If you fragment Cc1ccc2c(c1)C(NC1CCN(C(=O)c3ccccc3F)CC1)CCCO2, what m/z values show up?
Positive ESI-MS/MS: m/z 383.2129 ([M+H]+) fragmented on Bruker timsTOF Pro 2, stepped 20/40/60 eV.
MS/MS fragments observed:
161.0974 999
223.1254 563 C12H16FN2O+
123.0252 284 C7H4FO+
105.0707 265
206.0987 186 C12H13FNO+
146.0738 117
133.1022 87
121.0658 69
133.0658 36
143.0865 24
131.0502 22
145.0659 22
128.0630 21
CCS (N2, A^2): 189.9
